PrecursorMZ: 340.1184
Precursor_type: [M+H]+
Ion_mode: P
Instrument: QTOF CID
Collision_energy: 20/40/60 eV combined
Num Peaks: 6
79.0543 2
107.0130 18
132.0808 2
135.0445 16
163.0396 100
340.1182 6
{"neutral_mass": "339.1107", "formula": "C19H17NO5", "smiles": "O1CCOc2ccc(C(=O)N3Cc4ccccc4C(C(=O)O)C3)cc21"}
